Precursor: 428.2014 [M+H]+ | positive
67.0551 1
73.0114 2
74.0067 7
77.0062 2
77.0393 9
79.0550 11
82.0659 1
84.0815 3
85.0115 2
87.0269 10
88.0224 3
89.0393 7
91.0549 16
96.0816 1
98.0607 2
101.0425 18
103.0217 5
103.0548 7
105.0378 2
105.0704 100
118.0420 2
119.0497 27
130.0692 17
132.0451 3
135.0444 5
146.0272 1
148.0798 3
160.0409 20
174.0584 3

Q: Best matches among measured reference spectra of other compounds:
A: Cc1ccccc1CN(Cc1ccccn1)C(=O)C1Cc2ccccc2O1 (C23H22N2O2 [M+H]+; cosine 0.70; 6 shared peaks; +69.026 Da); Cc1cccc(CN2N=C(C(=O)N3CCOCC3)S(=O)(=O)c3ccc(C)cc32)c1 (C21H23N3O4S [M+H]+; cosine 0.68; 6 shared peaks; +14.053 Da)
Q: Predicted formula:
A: C23H29N3O3S
Q: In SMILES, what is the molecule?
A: Cc1ccc(CNC(=O)c2cccc(CNC(=O)N3CCS(=O)CC(C)C3)c2)cc1
Q: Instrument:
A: Bruker timsTOF Pro 2
Q: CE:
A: 60 eV
Q: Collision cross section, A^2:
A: 208.4
